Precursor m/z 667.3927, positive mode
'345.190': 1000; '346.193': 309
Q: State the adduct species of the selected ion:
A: [2M+Na]+
Q: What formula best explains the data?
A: C16H26N4O3
Q: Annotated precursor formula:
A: C32H52N8NaO6+
Q: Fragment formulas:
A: 345.190 C16H26N4NaO3+
Q: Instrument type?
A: Bruker timsTOF Pro 2
Q: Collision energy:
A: 20 eV
Q: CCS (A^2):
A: 252.3
